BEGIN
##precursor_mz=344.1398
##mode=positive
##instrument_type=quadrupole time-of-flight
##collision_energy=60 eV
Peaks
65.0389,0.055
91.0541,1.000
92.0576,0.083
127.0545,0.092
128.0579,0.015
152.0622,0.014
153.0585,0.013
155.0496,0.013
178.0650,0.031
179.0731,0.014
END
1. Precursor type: [M+H]+
2. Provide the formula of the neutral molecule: C21H17N3O2
3. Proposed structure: O=C(Cc1noc(-c2cccc3ccccc23)n1)NCc1ccccc1
4. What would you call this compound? N-benzyl-2-[5-(naphthalen-1-yl)-1,2,4-oxadiazol-3-yl]acetamide
